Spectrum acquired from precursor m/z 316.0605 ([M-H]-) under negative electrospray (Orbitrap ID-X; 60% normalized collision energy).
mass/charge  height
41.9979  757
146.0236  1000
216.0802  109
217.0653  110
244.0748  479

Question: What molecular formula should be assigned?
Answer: C19H11NO4
Question: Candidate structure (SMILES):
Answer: O=C(O)c1cc2ccccc2cc1N1C(=O)c2ccccc2C1=O
